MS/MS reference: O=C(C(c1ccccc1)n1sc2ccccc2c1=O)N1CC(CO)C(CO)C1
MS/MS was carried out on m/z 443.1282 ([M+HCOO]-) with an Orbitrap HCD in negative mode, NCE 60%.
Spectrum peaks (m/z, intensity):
41.9981: 18% CNO-
44.9977: 72%
57.9752: 23%
80.0501: 67% C5H6N-
82.0658: 20% C5H8N-
98.0607: 14% C5H8NO-
102.0345: 20% C7H4N-
109.0115: 44%
110.0608: 19% C6H8NO-
128.0714: 15% C6H10NO2-
130.0870: 15% C6H12NO2-
134.0069: 24% C7H4NS-
137.0064: 15%
152.0175: 32% C7H6NOS-
192.0819: 45% C14H10N-
196.0354: 29%
213.0381: 100%
223.0463: 50% C14H9NS-
224.0543: 95% C14H10NS-
266.0864: 47%
